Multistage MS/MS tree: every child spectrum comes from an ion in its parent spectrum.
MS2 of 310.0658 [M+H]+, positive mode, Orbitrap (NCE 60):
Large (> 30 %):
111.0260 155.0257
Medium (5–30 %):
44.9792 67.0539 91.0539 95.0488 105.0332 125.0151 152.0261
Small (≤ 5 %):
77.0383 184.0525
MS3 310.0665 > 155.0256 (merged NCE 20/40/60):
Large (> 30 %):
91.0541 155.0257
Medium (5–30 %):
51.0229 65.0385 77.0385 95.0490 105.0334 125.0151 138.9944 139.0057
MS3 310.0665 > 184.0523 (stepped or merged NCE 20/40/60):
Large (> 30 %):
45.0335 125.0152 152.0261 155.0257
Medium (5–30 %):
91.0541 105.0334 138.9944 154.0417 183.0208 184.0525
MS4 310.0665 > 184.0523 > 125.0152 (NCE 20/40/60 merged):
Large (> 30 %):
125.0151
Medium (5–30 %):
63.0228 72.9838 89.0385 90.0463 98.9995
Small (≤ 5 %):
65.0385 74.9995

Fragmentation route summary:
C15H17ClNO2S+ -(C7H9NOS)-> C8H8ClO+
C15H17ClNO2S+ -(C6H6OS)-> C9H11ClNO+ -(C2H5NO)-> C7H6Cl+
Formula	C15H16ClNO2S
Smiles	COC(=O)C(NCCc1cccs1)c1ccccc1Cl
